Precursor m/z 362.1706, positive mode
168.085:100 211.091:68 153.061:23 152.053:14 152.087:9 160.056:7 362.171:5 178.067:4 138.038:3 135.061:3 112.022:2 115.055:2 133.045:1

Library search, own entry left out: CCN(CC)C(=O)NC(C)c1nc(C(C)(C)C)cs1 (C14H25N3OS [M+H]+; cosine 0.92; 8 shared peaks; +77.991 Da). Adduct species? [M+H]+. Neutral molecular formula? C19H24FN3OS. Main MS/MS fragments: 211.091 C10H15N2OS+; 178.067 C10H9FNO+; 160.056 C10H7FN+; 153.061 C8H11NS+; 152.087 C9H11FN+; 152.053 C8H10NS+; 138.038 C7H8NS+; 135.061 C9H8F+. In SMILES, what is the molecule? CC(NC(=O)N1CCc2cc(F)ccc2C1)c1nc(C(C)(C)C)cs1. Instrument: Bruker timsTOF Pro 2. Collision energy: 20/40/60 eV combined. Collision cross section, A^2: 190.4.
